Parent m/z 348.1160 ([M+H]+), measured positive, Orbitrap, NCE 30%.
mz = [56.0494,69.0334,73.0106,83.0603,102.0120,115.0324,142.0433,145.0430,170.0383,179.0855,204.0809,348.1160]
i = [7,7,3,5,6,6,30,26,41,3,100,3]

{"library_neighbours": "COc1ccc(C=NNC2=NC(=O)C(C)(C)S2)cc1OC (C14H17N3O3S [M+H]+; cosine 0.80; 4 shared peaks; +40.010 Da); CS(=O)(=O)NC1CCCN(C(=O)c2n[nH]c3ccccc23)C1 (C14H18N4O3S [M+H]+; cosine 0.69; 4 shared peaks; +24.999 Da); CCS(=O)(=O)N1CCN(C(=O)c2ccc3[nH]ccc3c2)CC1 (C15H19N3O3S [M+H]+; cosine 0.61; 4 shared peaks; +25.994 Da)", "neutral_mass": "347.1092", "formula": "C20H17N3OS", "precursor_ion": "C20H18N3OS+", "fragments": "204.0809 C15H10N+, 170.0383 C6H8N3OS+, 145.0430 C5H9N2OS+, 142.0433 C5H8N3S+, 115.0324 C4H7N2S+, 102.0120 C2H4N3S+, 83.0603 C4H7N2+, 69.0334 C4H5O+", "smiles": "CCC1SC(NN=Cc2c3ccccc3cc3ccccc23)=NC1=O"}
